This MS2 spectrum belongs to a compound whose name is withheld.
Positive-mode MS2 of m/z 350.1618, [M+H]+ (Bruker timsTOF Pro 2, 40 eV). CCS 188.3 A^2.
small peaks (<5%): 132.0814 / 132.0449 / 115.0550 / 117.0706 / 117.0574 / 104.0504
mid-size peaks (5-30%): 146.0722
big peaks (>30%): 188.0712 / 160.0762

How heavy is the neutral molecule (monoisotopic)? 349.1539
Which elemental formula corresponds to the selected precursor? C19H20N5O2+
Interpret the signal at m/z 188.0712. C11H10NO2+
Which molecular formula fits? C19H19N5O2
Functional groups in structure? amide; lactam; benzene ring; pyridine; imidazole
Can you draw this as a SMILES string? Cn1c(CNC(=O)c2cccc(N3CCCC3=O)c2)nc2cccnc21
